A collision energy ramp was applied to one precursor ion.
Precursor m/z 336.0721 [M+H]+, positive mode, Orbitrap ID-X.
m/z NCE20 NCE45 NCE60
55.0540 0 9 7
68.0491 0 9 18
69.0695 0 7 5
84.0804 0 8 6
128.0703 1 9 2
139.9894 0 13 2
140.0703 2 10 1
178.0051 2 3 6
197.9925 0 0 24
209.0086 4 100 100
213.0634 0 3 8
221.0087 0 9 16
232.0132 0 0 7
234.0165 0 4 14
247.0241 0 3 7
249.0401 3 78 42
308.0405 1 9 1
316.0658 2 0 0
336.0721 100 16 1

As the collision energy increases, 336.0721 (C13H14ClF3N3O2+) gives way to 209.0086 (C7H5ClF3N2+) as the dominant ion.
Question: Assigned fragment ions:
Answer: 249.0401 C10H9ClF3N2+, 221.0087 C8H5ClF3N2+, 209.0086 C7H5ClF3N2+, 140.0703 C7H10NO2+, 68.0491 C4H6N+
Question: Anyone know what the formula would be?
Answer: C13H13ClF3N3O2
Question: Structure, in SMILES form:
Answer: O=C1OCCN1C1CCN(c2ncc(C(F)(F)F)cc2Cl)C1
